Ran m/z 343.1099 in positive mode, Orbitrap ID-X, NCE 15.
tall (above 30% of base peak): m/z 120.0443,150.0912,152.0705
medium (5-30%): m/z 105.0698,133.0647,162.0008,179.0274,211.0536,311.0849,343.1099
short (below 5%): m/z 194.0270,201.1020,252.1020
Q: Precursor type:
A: [M+H]+
Q: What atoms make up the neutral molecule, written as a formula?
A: C18H18N2O3S
Q: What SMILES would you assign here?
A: COC(=O)c1ccccc1NC(=S)NC(=O)CCc1ccccc1
